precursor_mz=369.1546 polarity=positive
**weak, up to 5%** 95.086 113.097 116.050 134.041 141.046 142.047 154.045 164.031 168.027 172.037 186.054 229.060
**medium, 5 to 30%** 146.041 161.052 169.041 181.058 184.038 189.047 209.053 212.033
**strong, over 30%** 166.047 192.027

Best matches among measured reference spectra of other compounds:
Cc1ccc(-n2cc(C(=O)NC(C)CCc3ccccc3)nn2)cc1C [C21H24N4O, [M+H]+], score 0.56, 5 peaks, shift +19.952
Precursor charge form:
[M+H]+
Neutral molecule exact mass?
368.1460
Formula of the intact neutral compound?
C17H19F3N4O2
Main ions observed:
95.086 C7H11+
Structure, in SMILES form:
CCC1(NC(=O)c2cn(-c3ccccc3C(F)(F)F)nn2)CCOCC1
Instrument:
Bruker timsTOF Pro 2
Which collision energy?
40 eV
CCS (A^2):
182.9
